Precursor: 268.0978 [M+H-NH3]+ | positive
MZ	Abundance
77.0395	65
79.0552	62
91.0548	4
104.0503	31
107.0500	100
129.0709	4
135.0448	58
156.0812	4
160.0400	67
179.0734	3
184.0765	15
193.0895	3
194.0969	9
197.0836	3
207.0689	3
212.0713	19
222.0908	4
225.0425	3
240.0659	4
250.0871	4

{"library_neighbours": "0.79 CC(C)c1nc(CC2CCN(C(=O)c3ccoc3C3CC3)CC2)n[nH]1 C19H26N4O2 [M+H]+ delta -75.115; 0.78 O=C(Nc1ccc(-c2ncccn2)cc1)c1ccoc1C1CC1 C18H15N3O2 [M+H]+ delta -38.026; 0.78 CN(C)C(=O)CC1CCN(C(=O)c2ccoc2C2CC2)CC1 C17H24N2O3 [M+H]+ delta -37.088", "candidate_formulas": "C11H19F3N2OS (+0.2 ppm), C16H16N2O3 (+3.5 ppm), C14H18F2N2S (+4.2 ppm), C9H13FN8O2 (+8.9 ppm); 31 CHNOPSFCl formulas within 10 ppm", "formula": "C16H16N2O3", "fragments": "160.0400 C9H6NO2+, 135.0448 C8H7O2+, 107.0500 C7H7O+, 79.0552 C6H7+, 77.0395 C6H5+", "diagnostic_ions": "77.0395 = phenyl", "rdbe": "10", "smiles": "Cc1ccc(C(N)=O)c(NC(=O)c2ccoc2C2CC2)c1", "instrument": "Bruker timsTOF Pro 2", "collision_energy": "40 eV"}
